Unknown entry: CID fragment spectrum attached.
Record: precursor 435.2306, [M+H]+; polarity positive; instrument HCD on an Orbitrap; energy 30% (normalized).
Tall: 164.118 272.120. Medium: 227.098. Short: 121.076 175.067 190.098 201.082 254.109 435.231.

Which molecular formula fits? C24H27FN6O. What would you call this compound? 1-[1-(3-FLUOROPHENYL)-5-(PIPERIDIN-4-YL)-1H-PYRAZOLE-4-CARBONYL]-4-(PYRIDIN-2-YL)PIPERAZINE. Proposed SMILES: O=C(c1cnn(-c2cccc(F)c2)c1C1CCNCC1)N1CCN(c2ccccn2)CC1.
